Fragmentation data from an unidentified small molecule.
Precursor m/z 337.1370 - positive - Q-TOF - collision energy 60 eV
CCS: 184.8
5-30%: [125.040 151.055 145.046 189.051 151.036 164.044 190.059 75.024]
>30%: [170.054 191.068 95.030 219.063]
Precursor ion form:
[M+H]+
Molecular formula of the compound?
C17H18F2N2O3
Tentative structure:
CN(CCO)C(=O)NCc1ccc(Oc2ccccc2F)c(F)c1
